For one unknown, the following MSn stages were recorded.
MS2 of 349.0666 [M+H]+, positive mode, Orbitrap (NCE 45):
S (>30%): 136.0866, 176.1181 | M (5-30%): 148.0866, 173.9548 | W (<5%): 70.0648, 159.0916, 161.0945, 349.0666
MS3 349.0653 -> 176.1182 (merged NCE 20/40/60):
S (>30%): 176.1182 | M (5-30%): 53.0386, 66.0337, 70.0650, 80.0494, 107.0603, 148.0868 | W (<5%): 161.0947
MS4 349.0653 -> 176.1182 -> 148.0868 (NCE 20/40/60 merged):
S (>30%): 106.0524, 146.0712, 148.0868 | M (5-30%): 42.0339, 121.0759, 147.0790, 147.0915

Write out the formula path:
C15H18BrN4O+ -(C5H4BrNO)-> C10H14N3+ -(C2H4)-> C8H10N3+
Give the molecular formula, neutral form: C15H17BrN4O. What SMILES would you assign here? Cc1ncnc(N2CCC(Oc3ccncc3Br)C2)c1C.
